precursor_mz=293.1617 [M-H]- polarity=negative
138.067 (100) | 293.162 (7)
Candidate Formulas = C14H22N4O3 (-0.7 ppm), C14H30O2S2 (+0.9 ppm), C9H23ClN8O (+2.2 ppm), C8H23N8O2P (+2.8 ppm); 7 CHNOPSFCl formulas within 5 ppm
Formula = C14H22N4O3
Fragments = 138.067 C6H8N3O-
Groups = methoxy, urea, pyrimidine
Smiles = COCc1cc(NC(=O)NC2CCOC(C)(C)C2)ncn1
Instrument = Orbitrap ID-X
Collision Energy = NCE 20%
